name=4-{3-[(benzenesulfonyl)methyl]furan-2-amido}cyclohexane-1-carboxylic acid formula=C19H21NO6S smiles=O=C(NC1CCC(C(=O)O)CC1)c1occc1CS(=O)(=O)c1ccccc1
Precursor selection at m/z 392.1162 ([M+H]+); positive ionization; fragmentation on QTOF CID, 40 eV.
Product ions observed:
124.0400:100[C6H6NO2+] 125.0059:26[C6H5OS+] 250.1083:23[C13H16NO4+] 185.0601:21[C12H9O2+] 232.0974:19[C13H14NO3+] 157.0656:14 249.0224:9[C12H9O4S+] 81.0706:8[C6H9+]
